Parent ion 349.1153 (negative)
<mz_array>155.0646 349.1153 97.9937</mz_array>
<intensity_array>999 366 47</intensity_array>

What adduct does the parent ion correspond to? [M-H]-
Provide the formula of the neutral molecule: C16H22N4OS2
Can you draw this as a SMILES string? CC(C)(C)c1cnc(NC(=O)NC2(c3nccs3)CCCC2)s1
Instrument: Bruker timsTOF Pro 2
Energy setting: 20 eV
Collision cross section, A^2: 213.7
